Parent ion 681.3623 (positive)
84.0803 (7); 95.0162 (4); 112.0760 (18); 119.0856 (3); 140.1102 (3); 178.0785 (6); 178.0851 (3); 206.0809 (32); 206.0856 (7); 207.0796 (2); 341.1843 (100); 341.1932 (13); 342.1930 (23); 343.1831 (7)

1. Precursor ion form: [2M+H]+
2. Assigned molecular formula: C20H24N2O3
3. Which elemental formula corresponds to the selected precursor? C40H49N4O6+
4. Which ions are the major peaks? 341.1843 C20H25N2O3+, 206.0809 C11H12NO3+, 178.0851 C10H12NO2+, 112.0760 C6H10NO+, 84.0803 C5H10N+
5. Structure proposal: CC(CNC(=O)C1CCN(C(=O)c2ccco2)CC1)c1ccccc1
6. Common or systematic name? 1-(furan-2-carbonyl)-N-(2-phenylpropyl)piperidine-4-carboxamide
7. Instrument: Bruker timsTOF Pro 2
8. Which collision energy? 40 eV
9. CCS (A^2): 269.6
